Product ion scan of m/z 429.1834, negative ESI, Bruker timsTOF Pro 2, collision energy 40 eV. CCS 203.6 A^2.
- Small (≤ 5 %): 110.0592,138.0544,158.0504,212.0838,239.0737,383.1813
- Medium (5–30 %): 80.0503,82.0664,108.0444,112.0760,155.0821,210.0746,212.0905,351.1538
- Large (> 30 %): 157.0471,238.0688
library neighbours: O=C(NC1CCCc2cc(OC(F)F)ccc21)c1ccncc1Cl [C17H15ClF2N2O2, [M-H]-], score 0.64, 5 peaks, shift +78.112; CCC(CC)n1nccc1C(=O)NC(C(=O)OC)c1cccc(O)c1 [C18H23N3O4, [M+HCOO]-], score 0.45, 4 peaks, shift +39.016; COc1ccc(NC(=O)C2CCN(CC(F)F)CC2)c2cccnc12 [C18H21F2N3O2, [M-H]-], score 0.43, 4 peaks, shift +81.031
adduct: [M+HCOO]-
formula: C19H26F2N2O4
fragments: 238.0688 C12H10F2NO2-; 210.0746 C11H10F2NO-; 157.0471 C8H7F2O-
rdbe: 7
name: 1-[6-(difluoromethoxy)-1,2,3,4-tetrahydronaphthalen-1-yl]-3-[(4-methoxyoxan-4-yl)methyl]urea
smiles: COC1(CNC(=O)NC2CCCc3cc(OC(F)F)ccc32)CCOCC1
